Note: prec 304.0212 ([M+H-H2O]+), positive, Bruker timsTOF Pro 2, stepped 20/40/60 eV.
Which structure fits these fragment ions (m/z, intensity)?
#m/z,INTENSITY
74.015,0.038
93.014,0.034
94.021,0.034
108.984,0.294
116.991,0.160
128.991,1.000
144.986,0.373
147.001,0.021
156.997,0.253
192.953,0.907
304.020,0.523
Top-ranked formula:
C12H13ClFNO4S
Propose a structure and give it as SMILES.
O=C(O)C1CCC(NS(=O)(=O)c2ccc(F)cc2Cl)C1
